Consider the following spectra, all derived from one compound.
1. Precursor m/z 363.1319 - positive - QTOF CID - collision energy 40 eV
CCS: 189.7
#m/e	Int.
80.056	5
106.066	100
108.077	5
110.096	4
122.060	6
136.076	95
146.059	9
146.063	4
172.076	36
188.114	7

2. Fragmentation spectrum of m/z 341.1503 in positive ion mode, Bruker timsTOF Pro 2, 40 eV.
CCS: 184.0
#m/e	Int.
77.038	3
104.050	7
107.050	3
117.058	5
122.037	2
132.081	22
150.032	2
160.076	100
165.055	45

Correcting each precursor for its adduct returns 340.1427 from 363.1319 as [M+Na]+, 340.1430 from 341.1503 as [M+H]+.
formula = C19H20N2O4
fragments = from the [M+Na]+ precursor, 172.076 C11H10NO+; 146.059 C7H9NNaO+; 136.076 C8H10NO+; 122.060 C7H8NO+; 106.066 C7H8N+
smiles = COc1ccc(OC)c(C(=O)NC2CC(=O)N(c3ccccc3)C2)c1
